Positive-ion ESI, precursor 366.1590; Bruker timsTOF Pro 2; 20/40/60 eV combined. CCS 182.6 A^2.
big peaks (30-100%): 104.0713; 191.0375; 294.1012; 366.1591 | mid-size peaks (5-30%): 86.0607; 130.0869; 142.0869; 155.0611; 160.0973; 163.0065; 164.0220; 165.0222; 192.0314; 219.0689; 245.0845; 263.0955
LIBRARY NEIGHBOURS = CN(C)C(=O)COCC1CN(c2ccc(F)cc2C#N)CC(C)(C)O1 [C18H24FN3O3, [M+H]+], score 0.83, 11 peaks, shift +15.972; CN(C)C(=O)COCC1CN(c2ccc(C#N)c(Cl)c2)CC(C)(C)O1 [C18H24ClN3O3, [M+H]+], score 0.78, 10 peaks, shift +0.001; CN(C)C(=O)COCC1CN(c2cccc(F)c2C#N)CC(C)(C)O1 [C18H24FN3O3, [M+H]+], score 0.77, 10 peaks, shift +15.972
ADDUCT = [M+H]+
NEUTRAL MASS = 365.1506
FORMULA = C18H24ClN3O3
FRAGMENTS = 294.1012 C14H17ClN3O2+; 263.0955 C14H16ClN2O+; 245.0845 C14H14ClN2+; 191.0375 C10H8ClN2+; 163.0065 C8H4ClN2+; 155.0611 C10H7N2+; 104.0713 C4H10NO2+; 86.0607 C4H8NO+
GROUPS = amide; aniline nitrogen; nitrile; benzene ring; morpholine; aryl chloride
SMILES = CN(C)C(=O)COCC1CN(c2c(Cl)cccc2C#N)CC(C)(C)O1
